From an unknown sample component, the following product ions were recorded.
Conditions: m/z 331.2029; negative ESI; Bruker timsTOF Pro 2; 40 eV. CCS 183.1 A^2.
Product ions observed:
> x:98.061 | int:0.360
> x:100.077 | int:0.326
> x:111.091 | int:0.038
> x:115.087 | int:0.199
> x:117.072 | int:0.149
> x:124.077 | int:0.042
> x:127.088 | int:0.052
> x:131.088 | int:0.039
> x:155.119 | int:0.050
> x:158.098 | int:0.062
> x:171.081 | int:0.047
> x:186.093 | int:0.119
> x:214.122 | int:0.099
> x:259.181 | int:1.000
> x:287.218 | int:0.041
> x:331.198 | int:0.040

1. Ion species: [M-H]-
2. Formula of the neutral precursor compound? C19H28N2O3
3. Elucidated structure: CC(C(=O)N(CC)CC)N1CCC(c2ccccc2C(=O)O)CC1
